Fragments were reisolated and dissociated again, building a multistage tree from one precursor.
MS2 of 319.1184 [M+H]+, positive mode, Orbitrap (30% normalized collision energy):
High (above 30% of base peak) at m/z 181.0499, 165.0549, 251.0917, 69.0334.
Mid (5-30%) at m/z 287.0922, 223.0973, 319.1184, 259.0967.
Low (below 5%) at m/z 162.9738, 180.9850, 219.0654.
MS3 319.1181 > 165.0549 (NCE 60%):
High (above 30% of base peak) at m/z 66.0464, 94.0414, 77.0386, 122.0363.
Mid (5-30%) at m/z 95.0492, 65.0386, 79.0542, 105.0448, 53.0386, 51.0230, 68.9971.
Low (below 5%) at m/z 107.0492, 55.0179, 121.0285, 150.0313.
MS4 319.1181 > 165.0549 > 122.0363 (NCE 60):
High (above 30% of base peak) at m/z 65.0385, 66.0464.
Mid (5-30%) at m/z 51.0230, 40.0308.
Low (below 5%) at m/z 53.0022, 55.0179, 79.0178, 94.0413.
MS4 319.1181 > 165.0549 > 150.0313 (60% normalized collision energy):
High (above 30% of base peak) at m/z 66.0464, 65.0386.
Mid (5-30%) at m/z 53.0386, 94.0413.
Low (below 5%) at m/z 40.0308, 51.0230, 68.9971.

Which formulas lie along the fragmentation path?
C17H19O6+ -(C8H10O3)-> C9H9O3+ -(C2H3O)-> C7H6O2+
C17H19O6+ -(C8H10O3)-> C9H9O3+ -(CH3)-> C8H6O3+
Question: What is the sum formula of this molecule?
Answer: C17H18O6
Question: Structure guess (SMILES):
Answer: COC1=CC(=O)CC(C)C12Oc1cc(OC)cc(OC)c1C2=O
Question: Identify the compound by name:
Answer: Dechlorogriseofulvin
Question: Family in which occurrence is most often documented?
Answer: Trichocomaceae
